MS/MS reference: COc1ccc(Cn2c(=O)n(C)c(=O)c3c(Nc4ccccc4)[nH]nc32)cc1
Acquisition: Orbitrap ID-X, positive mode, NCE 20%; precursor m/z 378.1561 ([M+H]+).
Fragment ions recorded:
mz_values: [121.0644,213.0768,231.0874,270.0982,378.1552]
intensity_values: [1.00,0.23,0.07,0.19,0.10]
